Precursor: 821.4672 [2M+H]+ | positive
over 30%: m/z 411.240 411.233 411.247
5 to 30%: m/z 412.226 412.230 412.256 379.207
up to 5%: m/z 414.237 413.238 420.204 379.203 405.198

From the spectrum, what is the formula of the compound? C23H30N4O3. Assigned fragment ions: 411.240 C23H31N4O3+. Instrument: Bruker timsTOF Pro 2. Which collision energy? 40 eV. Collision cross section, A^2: 278.2.
